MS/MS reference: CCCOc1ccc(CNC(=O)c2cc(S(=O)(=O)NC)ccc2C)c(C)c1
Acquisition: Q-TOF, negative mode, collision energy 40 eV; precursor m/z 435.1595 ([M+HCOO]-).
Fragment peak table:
ms2 <- data.frame(masses = c(63.962, 93.998, 184.044, 227.050, 389.154),
  heights = c(2, 79, 100, 25, 55))
CCS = 208.9
